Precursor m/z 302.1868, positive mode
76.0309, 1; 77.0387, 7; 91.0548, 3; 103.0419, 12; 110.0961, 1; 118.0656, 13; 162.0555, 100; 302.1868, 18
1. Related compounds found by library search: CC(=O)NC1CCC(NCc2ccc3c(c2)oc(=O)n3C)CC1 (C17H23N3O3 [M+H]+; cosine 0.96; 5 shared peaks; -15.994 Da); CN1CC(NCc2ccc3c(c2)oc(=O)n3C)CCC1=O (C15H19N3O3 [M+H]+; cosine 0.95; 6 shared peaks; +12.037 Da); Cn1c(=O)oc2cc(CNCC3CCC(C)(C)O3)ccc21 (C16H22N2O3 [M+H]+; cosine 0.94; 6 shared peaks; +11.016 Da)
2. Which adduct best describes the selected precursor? [M+H]+
3. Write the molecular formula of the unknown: C17H23N3O2
4. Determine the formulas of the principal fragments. 162.0555 C9H8NO2+, 118.0656 C8H8N+, 103.0419 C7H5N+
5. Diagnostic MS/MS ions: 91.0548 = benzyl/tropylium; 77.0387 = phenyl
6. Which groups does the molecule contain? tertiary amine, benzene ring, pyrrolidine
7. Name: 3-methyl-6-({7-methyl-2,7-diazaspiro[4.4]nonan-2-yl}methyl)-2,3-dihydro-1,3-benzoxazol-2-one
8. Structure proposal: CN1CCC2(CCN(Cc3ccc4c(c3)oc(=O)n4C)C2)C1
9. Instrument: Bruker timsTOF Pro 2
10. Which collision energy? stepped 20/40/60 eV
11. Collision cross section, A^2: 178.3
